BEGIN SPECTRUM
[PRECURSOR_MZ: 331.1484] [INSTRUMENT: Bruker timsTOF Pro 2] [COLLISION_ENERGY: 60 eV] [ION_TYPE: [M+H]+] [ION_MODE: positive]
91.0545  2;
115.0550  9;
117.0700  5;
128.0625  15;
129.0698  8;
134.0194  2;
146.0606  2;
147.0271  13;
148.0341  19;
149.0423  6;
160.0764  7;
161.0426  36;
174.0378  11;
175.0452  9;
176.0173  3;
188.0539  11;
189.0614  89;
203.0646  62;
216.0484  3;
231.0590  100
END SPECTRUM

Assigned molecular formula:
C18H22N2O2S
Tentative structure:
COC1(CC(=O)NCc2ccc(-c3scnc3C)cc2)CCC1
